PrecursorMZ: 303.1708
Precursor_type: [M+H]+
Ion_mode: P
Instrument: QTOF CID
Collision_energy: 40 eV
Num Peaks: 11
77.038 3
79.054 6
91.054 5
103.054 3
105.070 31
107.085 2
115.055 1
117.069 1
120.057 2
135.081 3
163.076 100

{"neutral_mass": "302.1630", "precursor_ion": "C17H23N2O3+", "formula": "C17H22N2O3", "smiles": "Cc1cc(C(=O)N2C3CCC2CC(=O)NC3)cc(C)c1OC", "name": "9-(4-methoxy-3,5-dimethylbenzoyl)-3,9-diazabicyclo[4.2.1]nonan-4-one"}
